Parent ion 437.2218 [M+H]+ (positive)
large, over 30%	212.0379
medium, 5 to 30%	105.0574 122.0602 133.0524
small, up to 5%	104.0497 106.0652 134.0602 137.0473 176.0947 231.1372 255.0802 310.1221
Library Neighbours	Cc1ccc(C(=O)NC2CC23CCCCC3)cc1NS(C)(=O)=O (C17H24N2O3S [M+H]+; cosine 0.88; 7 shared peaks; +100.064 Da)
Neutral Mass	436.2144
Formula	C21H32N4O4S
Fragments	212.0379 C9H10NO3S+, 176.0947 C10H12N2O+, 133.0524 C8H7NO+, 122.0602 C7H8NO+, 105.0574 C7H7N+
Groups	amide; tertiary amine; aniline nitrogen; sulfonamide; benzene ring; piperazine
Smiles	Cc1ccc(C(=O)N2CCN(CC(=O)N3CCCCCC3)CC2)cc1NS(C)(=O)=O
Instrument	Orbitrap ID-X
Collision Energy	NCE 60%
